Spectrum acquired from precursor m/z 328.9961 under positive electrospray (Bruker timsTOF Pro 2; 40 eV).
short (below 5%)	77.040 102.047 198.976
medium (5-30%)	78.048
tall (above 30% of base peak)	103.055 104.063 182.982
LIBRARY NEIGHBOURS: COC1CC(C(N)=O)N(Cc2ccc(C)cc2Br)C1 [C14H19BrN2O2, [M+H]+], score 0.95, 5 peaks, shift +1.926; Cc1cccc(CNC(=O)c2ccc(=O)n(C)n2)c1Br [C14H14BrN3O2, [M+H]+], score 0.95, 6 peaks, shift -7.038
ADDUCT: [M+H]+
FORMULA: C12H13BrN2O2S
FRAGMENTS: 182.982 C8H8Br+; 104.063 C8H8+; 103.055 C8H7+
SMILES: Cc1ccn(S(=O)(=O)c2cc(Br)c(C)cc2C)n1
